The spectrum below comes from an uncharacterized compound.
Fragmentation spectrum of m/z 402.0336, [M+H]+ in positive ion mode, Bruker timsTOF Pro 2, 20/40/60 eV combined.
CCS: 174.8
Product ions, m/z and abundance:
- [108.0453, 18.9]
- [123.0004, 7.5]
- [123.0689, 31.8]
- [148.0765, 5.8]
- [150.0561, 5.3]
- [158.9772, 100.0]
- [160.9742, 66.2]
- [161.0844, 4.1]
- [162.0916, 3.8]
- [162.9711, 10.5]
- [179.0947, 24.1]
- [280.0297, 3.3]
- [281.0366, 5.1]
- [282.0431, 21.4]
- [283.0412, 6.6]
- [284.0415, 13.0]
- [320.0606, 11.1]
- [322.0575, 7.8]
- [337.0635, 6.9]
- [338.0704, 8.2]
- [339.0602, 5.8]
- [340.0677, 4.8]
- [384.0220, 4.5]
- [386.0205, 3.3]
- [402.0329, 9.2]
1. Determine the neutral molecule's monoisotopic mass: 401.0255
2. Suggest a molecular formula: C17H17Cl2NO4S
3. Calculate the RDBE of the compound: 9
4. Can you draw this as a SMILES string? COc1ccccc1NC(=O)C(C)S(=O)(=O)Cc1ccc(Cl)c(Cl)c1
5. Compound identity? 2-[(3,4-dichlorophenyl)methanesulfonyl]-N-(2-methoxyphenyl)propanamide
